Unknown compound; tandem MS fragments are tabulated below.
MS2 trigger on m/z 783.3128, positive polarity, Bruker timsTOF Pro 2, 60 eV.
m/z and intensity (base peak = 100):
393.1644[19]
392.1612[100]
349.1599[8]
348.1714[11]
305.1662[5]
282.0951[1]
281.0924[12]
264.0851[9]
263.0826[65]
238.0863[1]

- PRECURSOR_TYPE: [2M+H]+
- Deduce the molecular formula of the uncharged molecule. C22H21N3O4
- Inferred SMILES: Cc1ccc(-c2nnc(-c3ccc(C(=O)N4CCCCC4C(=O)O)cc3)o2)cc1
- Give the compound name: (2R)-1-{4-[5-(4-methylphenyl)-1,3,4-oxadiazol-2-yl]benzoyl}piperidine-2-carboxylic acid
